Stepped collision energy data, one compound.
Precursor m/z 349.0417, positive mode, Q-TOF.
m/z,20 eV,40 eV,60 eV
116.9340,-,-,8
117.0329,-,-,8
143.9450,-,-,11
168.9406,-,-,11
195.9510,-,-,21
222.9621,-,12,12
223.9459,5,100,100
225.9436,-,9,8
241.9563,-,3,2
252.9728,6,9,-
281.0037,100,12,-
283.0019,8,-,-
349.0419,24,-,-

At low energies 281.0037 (C10H10BrN4O+) dominates the spectrum; 223.9459 (C7H3BrN3O+) does so at high energies.
1. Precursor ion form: [M+H]+
2. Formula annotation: C13H13BrN6O
3. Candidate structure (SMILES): O=C(NCCCn1ccnc1)c1cc2ncc(Br)cn2n1
